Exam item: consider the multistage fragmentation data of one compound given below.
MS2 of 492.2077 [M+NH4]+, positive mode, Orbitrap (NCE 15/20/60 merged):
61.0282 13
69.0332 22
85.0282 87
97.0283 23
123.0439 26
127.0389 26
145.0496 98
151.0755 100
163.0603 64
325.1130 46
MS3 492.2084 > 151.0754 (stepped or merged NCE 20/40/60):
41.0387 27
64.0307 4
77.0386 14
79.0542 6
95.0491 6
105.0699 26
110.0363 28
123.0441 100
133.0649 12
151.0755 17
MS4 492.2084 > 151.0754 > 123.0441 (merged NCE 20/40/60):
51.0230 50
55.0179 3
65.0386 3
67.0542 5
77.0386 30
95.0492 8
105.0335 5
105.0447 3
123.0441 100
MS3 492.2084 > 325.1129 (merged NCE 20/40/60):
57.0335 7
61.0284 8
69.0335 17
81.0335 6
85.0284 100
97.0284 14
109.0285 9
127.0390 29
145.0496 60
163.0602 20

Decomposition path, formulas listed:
C21H34NO12+ -(C12H23NO10)-> C9H11O2+ -(C2H4)-> C7H7O2+
Which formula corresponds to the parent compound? C21H30O12. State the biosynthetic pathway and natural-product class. Shikimates and Phenylpropanoids > Phenylpropanoids (C6-C3) > Cinnamic acids and derivatives. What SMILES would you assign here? C=CCc1ccc(OC2OC(CO)C(O)C(O)C2O)c(OC2OC(CO)C(O)C(O)C2O)c1. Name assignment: 3,4-Dihydroxyallylbenzene 3,4-di-O-glucoside.
